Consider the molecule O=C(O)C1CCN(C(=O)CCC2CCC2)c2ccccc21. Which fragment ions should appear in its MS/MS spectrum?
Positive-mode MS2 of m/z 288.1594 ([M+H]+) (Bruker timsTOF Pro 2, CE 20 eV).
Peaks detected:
| m/z (Th) | Height |
| ----- | ----- |
| 83.087 | 28 |
| 93.071 | 58 |
| 111.081 | 154 |
| 132.082 | 636 |
| 178.087 | 999 |
| 242.155 | 65 |
| 288.161 | 155 |
Ion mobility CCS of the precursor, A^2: 167.0
